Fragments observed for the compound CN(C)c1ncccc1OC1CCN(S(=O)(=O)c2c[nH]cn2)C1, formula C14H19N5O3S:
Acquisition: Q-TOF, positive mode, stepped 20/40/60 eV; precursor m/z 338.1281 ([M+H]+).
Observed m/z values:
Ion m/z:
338.1287 208.1448 139.0876 137.0716 130.9920 124.0639 96.0453 70.0656
abundance:
1.00 0.05 0.73 0.04 0.04 0.34 0.11 0.07
ann:
[C14H20N5O3S+] [C11H18N3O+] [C7H11N2O+] [C7H9N2O+] [C3H3N2O2S+] - [C5H6NO+] [C4H8N+]
